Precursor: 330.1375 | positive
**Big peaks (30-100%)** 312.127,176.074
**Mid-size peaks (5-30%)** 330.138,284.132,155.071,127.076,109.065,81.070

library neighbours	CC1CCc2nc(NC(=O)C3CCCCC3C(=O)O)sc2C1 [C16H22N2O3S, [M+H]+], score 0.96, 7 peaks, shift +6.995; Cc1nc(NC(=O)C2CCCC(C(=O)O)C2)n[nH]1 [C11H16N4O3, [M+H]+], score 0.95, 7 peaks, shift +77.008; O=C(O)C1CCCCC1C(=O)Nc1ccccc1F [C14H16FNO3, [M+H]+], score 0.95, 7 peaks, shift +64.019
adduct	[M+H]+
neutral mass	329.1297
formula	C15H23NO5S
groups	carboxylic acid, amide, sulfone
smiles	C=CCN(C(=O)C1CCC(C(=O)O)CC1)C1CCS(=O)(=O)C1
name	4-[(1,1-dioxo-1lambda6-thiolan-3-yl)(prop-2-en-1-yl)carbamoyl]cyclohexane-1-carboxylic acid
instrument	Bruker timsTOF Pro 2
collision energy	20 eV
ccs	176.4
